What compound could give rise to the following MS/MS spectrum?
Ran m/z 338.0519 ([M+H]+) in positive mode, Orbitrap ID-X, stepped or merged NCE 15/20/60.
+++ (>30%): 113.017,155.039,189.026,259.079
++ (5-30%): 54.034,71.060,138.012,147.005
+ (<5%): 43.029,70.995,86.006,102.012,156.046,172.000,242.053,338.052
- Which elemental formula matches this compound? C8H15N7O2S3
- Functional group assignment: sulfonamide; guanidine; thioether; thiazole
- Write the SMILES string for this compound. NC(N)=Nc1nc(CSCCC(N)=NS(N)(=O)=O)cs1
- What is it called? famotidine
